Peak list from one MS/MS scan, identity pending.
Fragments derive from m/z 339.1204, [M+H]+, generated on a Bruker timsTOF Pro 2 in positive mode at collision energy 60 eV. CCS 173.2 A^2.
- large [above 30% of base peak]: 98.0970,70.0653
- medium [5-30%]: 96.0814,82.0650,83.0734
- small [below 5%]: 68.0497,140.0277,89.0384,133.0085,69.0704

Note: [M+H]+ assumed; M = 339.1204 - 1.0073 = 338.1131 Da.
Formula: C16H22N2O2S2, +2.5 ppm, RDBE 7 (one of 78 candidates at 10 ppm).
Observed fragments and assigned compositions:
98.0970 C6H12N+, loss of C10H11NO2S2
96.0814 C6H10N+, loss of C10H13NO2S2
83.0734 C5H9N+, loss of C11H14NO2S2
82.0650 C5H8N+, loss of C11H15NO2S2
70.0653 C4H8N+, loss of C12H15NO2S2
Putative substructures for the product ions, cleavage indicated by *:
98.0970 *C1CCN(C)CC1
96.0814 *C1CCN(C)CC1
83.0734 *C1CCN(*)CC1
82.0650 *C1CCN(*)CC1
We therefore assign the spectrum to CCN(C1CCN(C)CC1)S(=O)(=O)c1csc2ccccc12, a compound of formula C16H22N2O2S2.
